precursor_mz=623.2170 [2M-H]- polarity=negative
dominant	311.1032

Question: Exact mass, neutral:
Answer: 312.1110
Question: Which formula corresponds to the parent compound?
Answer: C17H16N2O4
Question: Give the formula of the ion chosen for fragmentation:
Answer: C34H31N4O8-
Question: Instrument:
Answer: Bruker timsTOF Pro 2
Question: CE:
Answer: 20 eV
Question: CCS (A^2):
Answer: 253.4
